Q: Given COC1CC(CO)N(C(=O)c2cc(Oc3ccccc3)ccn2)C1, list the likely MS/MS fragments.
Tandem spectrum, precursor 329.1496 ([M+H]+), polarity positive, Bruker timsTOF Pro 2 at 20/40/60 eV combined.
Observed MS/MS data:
- abundant (30-100%): 311.1396 170.0605 115.0547 114.0917
- less abundant (5-30%): 329.1499 216.0659 82.0651 80.0495
- low abundance (0-5%): 142.0655 140.0503 77.0385
CCS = 179.9
